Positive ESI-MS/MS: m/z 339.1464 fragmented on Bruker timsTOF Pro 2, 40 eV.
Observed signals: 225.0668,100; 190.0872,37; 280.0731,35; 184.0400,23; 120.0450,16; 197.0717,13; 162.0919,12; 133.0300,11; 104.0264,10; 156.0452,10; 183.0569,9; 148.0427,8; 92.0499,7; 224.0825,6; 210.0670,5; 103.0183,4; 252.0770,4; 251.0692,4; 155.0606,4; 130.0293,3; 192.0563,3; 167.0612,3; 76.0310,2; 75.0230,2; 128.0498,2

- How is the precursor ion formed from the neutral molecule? [M+H]+
- Product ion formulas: 280.0731 C15H10N3O3+, 190.0872 C11H12NO2+, 162.0919 C10H12NO+, 156.0452 C10H6NO+, 133.0300 C8H5O2+, 120.0450 C7H6NO+, 104.0264 C5H2N3+, 92.0499 C6H6N+
- Give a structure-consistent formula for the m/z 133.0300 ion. C8H5O2+
- Which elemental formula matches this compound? C18H18N4O3
- 2D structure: CCCNC(=O)c1cccc(C(=O)Nc2cnc3onc(C)c3c2)c1
